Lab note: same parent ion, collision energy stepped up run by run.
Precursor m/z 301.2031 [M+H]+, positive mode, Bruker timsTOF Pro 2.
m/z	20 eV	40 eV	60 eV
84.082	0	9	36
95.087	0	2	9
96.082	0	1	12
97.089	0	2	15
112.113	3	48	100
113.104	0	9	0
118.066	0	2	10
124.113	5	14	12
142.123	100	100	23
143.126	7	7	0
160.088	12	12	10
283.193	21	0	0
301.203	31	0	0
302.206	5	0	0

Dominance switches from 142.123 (C8H16NO+) to 112.113 (C7H14N+) across the collision energy range.
{"fragments": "283.193 C17H23N4+; 160.088 C9H10N3+; 142.123 C8H16NO+; 124.113 C8H14N+; 112.113 C7H14N+; 97.089 C6H11N+; 96.082 C6H10N+; 84.082 C5H10N+", "formula": "C17H24N4O", "name": "2-{1-[(4-methyl-5-phenyl-4H-1,2,4-triazol-3-yl)methyl]pyrrolidin-2-yl}propan-2-ol", "smiles": "Cn1c(CN2CCCC2C(C)(C)O)nnc1-c1ccccc1"}
